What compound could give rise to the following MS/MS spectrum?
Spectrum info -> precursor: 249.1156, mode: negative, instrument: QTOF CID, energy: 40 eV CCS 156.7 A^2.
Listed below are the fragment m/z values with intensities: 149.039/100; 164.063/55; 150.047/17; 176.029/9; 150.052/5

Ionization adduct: [M-H]-
Interpret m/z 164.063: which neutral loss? C4H7NO
Composition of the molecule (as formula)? C12H15FN4O
Propose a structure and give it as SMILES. c1(NC(=O)C(N)CC)nc2cc(F)ccc2n1C
Name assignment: (2S)-2-amino-N-(5-fluoro-1-methyl-1H-1,3-benzodiazol-2-yl)butanamide
